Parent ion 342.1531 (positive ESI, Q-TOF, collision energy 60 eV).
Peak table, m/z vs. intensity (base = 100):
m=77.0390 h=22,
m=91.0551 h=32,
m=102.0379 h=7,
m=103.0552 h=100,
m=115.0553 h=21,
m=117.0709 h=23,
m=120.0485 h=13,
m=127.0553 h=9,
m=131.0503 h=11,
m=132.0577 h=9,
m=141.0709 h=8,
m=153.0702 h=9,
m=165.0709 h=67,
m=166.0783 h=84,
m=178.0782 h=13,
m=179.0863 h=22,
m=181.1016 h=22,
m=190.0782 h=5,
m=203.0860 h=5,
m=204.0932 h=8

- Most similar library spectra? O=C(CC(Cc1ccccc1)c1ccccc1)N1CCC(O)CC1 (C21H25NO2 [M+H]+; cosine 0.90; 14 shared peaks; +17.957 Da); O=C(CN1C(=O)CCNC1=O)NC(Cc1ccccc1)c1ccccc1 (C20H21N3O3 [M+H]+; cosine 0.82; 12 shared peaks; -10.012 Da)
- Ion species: [M+H]+
- Monoisotopic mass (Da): 341.1449
- Formula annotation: C20H23NO2S
- Main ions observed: 181.1016 C14H13+; 179.0863 C14H11+; 120.0485 C4H10NOS+; 117.0709 C9H9+; 115.0553 C9H7+; 103.0552 C8H7+; 91.0551 C7H7+; 77.0390 C6H5+
- SMILES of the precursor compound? O=C(CC(Cc1ccccc1)c1ccccc1)N1CCS(=O)CC1
